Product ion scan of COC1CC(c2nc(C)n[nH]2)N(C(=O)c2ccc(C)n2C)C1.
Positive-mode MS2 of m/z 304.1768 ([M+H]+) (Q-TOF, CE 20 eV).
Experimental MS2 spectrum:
large (over 30%): 122.0610. medium (5 to 30%): 110.0720, 209.1041, 304.1771. small (up to 5%): 96.0816.
